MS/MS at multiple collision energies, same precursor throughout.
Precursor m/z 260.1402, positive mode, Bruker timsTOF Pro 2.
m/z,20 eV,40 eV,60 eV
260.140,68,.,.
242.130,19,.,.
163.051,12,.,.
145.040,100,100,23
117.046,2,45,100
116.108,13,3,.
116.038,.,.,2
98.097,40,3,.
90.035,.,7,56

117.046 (C7H5N2+) becomes the base peak at high energy, while 145.040 (C8H5N2O+) holds that role at low energy.
Adduct	[M+H]+
Fragments	242.130 C14H16N3O+, 145.040 C8H5N2O+, 117.046 C7H5N2+, 116.108 C6H14NO+, 98.097 C6H12N+, 90.035 C6H4N+
Formula	C14H17N3O2
Smiles	CC1CCN(C(=O)c2cc3cccnc3[nH]2)C1CO
Name	(3-methyl-1-{1H-pyrrolo[2,3-b]pyridine-2-carbonyl}pyrrolidin-2-yl)methanol
